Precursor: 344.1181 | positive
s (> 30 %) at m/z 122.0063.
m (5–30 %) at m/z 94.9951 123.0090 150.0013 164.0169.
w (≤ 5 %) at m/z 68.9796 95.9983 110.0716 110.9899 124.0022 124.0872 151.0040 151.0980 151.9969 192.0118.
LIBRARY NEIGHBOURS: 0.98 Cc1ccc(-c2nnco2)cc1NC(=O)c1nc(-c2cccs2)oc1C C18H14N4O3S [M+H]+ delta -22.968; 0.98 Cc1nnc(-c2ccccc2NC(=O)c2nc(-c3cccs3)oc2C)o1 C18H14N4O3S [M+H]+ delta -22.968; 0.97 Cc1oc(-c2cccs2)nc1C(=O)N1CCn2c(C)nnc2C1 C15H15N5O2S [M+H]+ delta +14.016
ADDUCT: [M+H]+
FORMULA: C16H17N5O2S
GROUPS: amide; thiophene
SMILES: s1cccc1-c1nc(C(=O)N2CCn3c(CC)nnc3C2)c(C)o1
INSTRUMENT: Bruker timsTOF Pro 2
COLLISION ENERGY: 60 eV
CCS: 184.7
